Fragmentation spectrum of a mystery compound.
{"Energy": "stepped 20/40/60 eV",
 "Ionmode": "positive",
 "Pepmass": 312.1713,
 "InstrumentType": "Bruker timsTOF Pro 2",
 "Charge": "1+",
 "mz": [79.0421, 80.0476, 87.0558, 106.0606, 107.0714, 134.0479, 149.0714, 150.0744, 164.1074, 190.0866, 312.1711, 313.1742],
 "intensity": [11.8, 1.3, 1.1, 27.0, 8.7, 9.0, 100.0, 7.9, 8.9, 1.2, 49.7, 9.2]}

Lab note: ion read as [M+H]+, so M = 312.1713 - 1.0073 = 311.1640 Da.
Of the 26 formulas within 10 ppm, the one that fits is C18H21N3O2 (+2.1 ppm, RDBE 10).
Fragment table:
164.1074 C10H14NO+, loss of C8H8N2O
149.0714 C8H9N2O+, loss of C10H13NO
134.0479 C7H6N2O+, loss of C11H16NO
107.0714 C7H9N+, loss of C11H13N2O2
79.0421 C5H5N+, loss of C13H17N2O2
Conclusion: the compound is CC(NC(=O)N1CCOCC1c1ccccc1)c1cccnc1, formula C18H21N3O2.
